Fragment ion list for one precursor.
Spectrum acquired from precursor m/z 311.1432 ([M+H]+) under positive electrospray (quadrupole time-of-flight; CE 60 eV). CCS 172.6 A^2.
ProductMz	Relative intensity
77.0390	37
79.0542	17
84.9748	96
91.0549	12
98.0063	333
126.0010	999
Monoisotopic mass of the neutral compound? 310.1351. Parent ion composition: C15H23N2O3S+. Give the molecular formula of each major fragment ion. 126.0010 C5H4NOS+; 98.0063 C4H4NS+; 77.0390 C6H5+. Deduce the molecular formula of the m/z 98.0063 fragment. C4H4NS+. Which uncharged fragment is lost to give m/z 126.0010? C10H19NO2. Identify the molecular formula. C15H22N2O3S. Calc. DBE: 6. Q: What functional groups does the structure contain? amide, alcohol, piperidine, thiazole. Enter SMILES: CCOC1CC(O)C12CCN(C(=O)c1csc(C)n1)CC2.
